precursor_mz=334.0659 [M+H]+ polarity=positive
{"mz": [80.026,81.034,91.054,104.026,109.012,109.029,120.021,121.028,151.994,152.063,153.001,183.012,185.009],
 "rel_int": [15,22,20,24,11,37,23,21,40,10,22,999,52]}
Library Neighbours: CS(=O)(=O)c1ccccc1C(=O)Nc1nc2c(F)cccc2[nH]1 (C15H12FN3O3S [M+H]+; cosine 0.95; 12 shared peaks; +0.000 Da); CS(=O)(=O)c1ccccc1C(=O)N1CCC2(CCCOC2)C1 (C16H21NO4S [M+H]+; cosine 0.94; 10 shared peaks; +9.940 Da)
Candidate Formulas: C15H12FN3O3S (+0.8 ppm), C13H14F2NO5P (+2.6 ppm), C10H19Cl2FN3O2P (+3.1 ppm), C13H16ClNO7 (-8.7 ppm); 85 CHNOPSFCl formulas within 10 ppm
Formula: C15H12FN3O3S
Fragments: 183.012 C8H7O3S+
Rdbe: 11
Smiles: c1cccc(C(=O)Nc2nc3ccc(F)cc3[nH]2)c1S(C)(=O)=O
Instrument: Bruker timsTOF Pro 2
Collision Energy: 40 eV
Ccs: 166.3
